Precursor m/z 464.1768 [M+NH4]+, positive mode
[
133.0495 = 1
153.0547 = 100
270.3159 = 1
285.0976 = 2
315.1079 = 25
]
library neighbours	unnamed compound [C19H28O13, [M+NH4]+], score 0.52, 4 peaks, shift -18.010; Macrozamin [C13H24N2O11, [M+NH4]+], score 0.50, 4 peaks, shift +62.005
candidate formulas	C19H26O12 (+1.2 ppm), C31H23ClO (-1.7 ppm), C28H24ClFO2 (-4.3 ppm); 134 CHNOPSFCl formulas within 5 ppm
formula	C19H26O12
precursor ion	C19H30NO12+
rdbe	7
class	Organic oxygen compounds > Organooxygen compounds > Carbohydrates and carbohydrate conjugates
smiles	C1(O)C(O)COC(Oc2ccc(C(C)=O)cc2O)C1OC1(CO)OC(CO)C(O)C1O
instrument	Orbitrap ID-X
collision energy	15% (normalized)
